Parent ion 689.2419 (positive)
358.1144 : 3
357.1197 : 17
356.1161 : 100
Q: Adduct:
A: [2M+Na]+
Q: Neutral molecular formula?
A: C15H19N5O2S
Q: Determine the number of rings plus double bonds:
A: 9
Q: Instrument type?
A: Bruker timsTOF Pro 2
Q: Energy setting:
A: 40 eV
Q: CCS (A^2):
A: 249.5
